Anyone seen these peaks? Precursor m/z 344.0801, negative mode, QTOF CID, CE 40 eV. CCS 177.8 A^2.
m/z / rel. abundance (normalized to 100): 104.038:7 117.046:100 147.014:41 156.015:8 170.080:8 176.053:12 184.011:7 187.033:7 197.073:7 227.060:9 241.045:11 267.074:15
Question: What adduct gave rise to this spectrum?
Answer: [M-H]-
Question: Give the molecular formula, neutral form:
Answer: C13H14F3N5OS
Question: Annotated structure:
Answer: CC(SCc1nnnn1-c1ccccc1)C(=O)NCC(F)(F)F
